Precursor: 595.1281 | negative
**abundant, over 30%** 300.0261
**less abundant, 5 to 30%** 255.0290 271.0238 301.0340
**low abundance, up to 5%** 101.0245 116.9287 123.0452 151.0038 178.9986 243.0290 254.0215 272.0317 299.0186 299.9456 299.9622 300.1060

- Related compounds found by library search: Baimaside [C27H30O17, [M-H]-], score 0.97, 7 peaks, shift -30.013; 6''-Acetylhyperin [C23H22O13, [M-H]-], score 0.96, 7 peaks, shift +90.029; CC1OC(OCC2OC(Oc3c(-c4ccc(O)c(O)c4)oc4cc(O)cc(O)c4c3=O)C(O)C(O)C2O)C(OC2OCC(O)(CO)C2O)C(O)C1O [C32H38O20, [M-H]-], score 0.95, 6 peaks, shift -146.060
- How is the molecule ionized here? [M-H]-
- Anyone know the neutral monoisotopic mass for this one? 596.1377
- Formulas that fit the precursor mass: C26H28O16 (-4.0 ppm), C30H25FO12 (+4.0 ppm), C32H26ClN4O4P (-4.4 ppm), C18H30ClFN4O15 (-4.4 ppm); 485 CHNOPSFCl formulas within 5 ppm
- Give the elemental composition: C26H28O16
- Canonical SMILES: c1c(O)cc(O)c2c(=O)c(OC3OC(CO)C(O)C(O)C3OC3OCC(O)(CO)C3O)c(-c3ccc(O)c(O)c3)oc12
- What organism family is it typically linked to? Asteraceae
- Which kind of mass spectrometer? Orbitrap ID-X
- Energy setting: 45% (normalized)
